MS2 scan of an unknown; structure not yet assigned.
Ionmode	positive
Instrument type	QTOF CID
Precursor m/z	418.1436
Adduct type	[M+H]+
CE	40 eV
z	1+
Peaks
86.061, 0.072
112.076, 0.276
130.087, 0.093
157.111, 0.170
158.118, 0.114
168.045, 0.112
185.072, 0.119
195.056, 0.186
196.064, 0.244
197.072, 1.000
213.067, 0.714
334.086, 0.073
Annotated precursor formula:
C20H24N3O5S+
Give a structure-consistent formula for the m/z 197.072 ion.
C12H9N2O+
MolecularFormula:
C20H23N3O5S
Rings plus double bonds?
11
Groups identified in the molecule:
methoxy, sulfonamide, benzene ring, pyridine
Assigned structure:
COCCN(C1CCOC1C)S(=O)(=O)c1cnc2onc(-c3ccccc3)c2c1
